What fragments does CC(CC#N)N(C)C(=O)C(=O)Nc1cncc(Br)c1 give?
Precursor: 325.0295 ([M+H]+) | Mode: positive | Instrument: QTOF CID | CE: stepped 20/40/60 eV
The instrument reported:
Ion m/z | Height | Ion
92.0377 | 3 | C5H4N2+
99.0926 | 6 | C5H11N2+
119.0248 | 8 | C6H3N2O+
120.0328 | 13 | C6H4N2O+
198.9508 | 100 | C6H4BrN2O+
325.0298 | 16 | C12H14BrN4O2+
